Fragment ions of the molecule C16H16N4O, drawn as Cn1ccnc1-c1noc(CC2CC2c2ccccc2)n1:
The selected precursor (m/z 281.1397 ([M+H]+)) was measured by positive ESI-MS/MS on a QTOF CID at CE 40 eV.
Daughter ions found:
strong (>30%): 91.0549 123.0670 131.0862
medium (5-30%): 108.0562 115.0549 116.0626 129.0704
